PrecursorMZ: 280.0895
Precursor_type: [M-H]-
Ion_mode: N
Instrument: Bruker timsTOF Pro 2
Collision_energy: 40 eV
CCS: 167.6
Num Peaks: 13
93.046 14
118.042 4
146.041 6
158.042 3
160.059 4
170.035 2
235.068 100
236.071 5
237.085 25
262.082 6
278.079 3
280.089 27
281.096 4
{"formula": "C16H12FN3O", "fragments": "262.082 C16H9FN3-", "neutral_losses": "H2O (water) to 262.082", "rdbe": "12", "groups": "benzene ring, pyridine, pyrimidine, aryl fluoride", "smiles": "Cc1ccc(F)cc1C=Cc1nc2cnccc2c(=O)[nH]1"}
